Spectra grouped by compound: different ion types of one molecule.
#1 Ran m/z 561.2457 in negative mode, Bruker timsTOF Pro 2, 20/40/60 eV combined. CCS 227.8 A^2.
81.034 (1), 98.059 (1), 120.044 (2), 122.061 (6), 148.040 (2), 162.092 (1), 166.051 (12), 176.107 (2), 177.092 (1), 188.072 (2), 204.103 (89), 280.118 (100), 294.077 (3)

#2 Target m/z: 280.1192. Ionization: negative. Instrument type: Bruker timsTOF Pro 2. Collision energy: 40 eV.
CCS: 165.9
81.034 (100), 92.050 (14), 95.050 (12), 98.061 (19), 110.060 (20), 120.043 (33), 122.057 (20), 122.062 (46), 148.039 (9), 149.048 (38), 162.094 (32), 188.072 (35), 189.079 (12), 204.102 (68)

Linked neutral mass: 281.1265 from 561.2457 as [2M-H]-; 281.1265 from 280.1192 as [M-H]-
- Formula: C14H19NO5
- Top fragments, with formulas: from the [M-H]- precursor, 204.102 C12H14NO2-; 188.072 C11H10NO2-; 149.048 C8H7NO2-; 122.062 C7H8NO-; 81.034 C5H5O-
- Connectivity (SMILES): COC(C)(C)CC(=O)N1CCc2occc2C1C(=O)O
